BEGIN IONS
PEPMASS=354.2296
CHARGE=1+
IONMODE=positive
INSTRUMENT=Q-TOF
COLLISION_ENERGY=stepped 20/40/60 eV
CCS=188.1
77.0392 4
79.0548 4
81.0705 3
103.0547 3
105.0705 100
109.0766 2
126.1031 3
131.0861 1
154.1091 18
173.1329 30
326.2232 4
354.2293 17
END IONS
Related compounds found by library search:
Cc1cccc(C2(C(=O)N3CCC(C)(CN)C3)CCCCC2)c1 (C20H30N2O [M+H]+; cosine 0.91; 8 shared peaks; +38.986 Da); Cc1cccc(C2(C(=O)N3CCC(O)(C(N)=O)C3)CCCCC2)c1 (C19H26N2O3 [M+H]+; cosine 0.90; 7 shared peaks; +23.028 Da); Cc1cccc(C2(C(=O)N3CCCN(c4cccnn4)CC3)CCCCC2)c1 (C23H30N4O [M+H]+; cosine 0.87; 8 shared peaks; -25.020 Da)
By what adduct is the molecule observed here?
[M+H]+
Deduce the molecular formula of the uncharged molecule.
C20H27N5O
Annotated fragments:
173.1329 C13H17+; 154.1091 C6H12N5+; 105.0705 C8H9+
Hallmark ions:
77.0392 = phenyl
Assigned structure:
Cc1ccccc1C(C(=O)N1CCC(c2nn[nH]n2)CC1)C1CCCC1
